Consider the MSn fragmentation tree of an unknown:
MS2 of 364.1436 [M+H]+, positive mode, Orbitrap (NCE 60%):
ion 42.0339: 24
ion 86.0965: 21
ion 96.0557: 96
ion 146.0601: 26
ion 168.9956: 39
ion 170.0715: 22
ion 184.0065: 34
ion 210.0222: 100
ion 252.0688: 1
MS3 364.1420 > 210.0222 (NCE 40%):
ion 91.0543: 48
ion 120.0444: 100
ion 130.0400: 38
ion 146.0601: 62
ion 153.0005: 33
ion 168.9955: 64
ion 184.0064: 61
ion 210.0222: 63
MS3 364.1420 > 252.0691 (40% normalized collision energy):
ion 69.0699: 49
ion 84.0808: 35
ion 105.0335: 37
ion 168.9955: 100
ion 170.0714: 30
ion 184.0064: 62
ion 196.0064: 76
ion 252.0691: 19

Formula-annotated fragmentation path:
C16H22N5O3S+ -(C7H14N4)-> C9H8NO3S+
C16H22N5O3S+ -(C4H8N4)-> C12H14NO3S+
Molecular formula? C16H21N5O3S
Structural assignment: O=C(NCCn1cncn1)c1ccccc1S(=O)(=O)N1CCCCC1
